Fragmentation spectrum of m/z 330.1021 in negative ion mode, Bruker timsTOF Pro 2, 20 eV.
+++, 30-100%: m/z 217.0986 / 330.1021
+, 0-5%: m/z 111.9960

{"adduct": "[M-H]-", "formula": "C17H18ClN3O2", "precursor_ion": "C17H17ClN3O2-", "fragments": "217.0986 C12H13N2O2-; 111.9960 C5H3ClN-", "smiles": "Cc1ccc(NC(=O)C(C)C)cc1NC(=O)c1ccncc1Cl"}
